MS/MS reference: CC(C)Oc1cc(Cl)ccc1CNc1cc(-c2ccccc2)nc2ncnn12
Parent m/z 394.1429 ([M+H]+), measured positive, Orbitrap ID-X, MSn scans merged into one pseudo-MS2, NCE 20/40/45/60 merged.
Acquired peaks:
51.023 29
53.039 3
65.039 3
77.039 48 C6H5+
78.046 13 C6H6+
91.054 4 C7H7+
95.049 28
105.045 4
113.015 11 C6H6Cl+
125.015 4 C7H6Cl+
141.010 100 C7H6ClO+
143.026 4 C7H8ClO+
155.026 7 C8H8ClO+
183.057 13 C10H12ClO+
212.093 6 C11H10N5+
394.143 8 C21H21ClN5O+
